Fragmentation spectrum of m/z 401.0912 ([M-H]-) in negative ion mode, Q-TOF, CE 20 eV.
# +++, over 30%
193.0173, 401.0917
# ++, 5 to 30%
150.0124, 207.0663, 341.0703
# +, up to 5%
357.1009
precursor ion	C20H18ClN2O5-
fragments	357.1009 C19H18ClN2O3-, 341.0703 C18H14ClN2O3-, 207.0663 C11H11O4-, 193.0173 C9H6ClN2O-, 150.0124 C8H5ClN-
neutral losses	CO2 (carbon dioxide) to 357.1009, C2H4O2 (acetic acid) to 341.0703
formula	C20H19ClN2O5
smiles	COc1ccc(C(CC(=O)O)NC(=O)c2[nH]c3ccccc3c2Cl)cc1OC
